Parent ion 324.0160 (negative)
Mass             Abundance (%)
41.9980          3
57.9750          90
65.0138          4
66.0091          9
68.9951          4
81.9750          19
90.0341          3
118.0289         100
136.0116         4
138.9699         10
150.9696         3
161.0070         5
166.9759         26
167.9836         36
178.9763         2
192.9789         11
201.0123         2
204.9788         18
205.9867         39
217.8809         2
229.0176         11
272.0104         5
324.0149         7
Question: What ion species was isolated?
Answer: [M-H]-
Question: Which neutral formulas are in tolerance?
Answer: C9H4F5N5O3 (-0.5 ppm), C12H12ClN5S2 (+3.1 ppm), C12H6F3N5OS (-3.8 ppm), C10H9F2NO9 (-3.9 ppm), C8H12ClN5O5S (-4.6 ppm); 48 CHNOPSFCl formulas within 5 ppm
Question: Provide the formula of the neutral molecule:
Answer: C12H6F3N5OS
Question: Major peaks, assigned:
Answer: 204.9788 C5F3N4S-; 192.9789 C4F3N4S-; 118.0289 C7H4NO-; 90.0341 C6H4N-; 68.9951 CF3-
Question: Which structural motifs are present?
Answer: benzene ring; trifluoromethyl
Question: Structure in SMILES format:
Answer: FC(F)(F)c1nnc2sc(Cc3noc4ccccc34)nn12
Question: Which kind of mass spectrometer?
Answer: Orbitrap ID-X
Question: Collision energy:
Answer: NCE 15/20/60 merged
